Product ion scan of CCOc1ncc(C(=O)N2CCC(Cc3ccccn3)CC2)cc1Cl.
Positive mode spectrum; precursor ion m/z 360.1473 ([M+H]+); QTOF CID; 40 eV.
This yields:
127.9900 8
155.9849 100
160.1124 4
177.1387 3
184.0163 34
